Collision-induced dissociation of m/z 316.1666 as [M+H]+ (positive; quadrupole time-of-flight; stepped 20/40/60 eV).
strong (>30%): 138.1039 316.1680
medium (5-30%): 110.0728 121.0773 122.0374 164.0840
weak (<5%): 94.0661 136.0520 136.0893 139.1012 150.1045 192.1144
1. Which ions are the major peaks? 192.1144 C10H14N3O+, 164.0840 C8H10N3O+, 150.1045 C8H12N3+, 138.1039 C7H12N3+, 136.0893 C7H10N3+, 122.0374 C5H4N3O+, 121.0773 C7H9N2+, 110.0728 C5H8N3+
2. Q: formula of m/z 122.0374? C5H4N3O+
3. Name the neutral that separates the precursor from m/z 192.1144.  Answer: C7H8O2
4. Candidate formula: C17H21N3O3
5. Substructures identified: amide, methoxy, benzene ring, pyrazole
6. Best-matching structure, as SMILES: COc1ccccc1OCCC(=O)Nc1c2c(nn1C)CCC2
7. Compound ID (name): 3-(2-methoxyphenoxy)-N-{2-methyl-2H,4H,5H,6H-cyclopenta[c]pyrazol-3-yl}propanamide
